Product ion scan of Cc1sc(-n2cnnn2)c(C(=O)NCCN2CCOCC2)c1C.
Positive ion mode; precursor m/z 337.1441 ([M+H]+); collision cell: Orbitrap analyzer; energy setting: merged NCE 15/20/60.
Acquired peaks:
**high [30-100%]** 114.0913 [C6H12NO+], 222.0698, 100.0756 [C5H10NO+]
**mid [5-30%]** 282.1275, 70.0650 [C4H8N+], 179.0274, 162.0787, 154.0321 [C7H8NOS+]
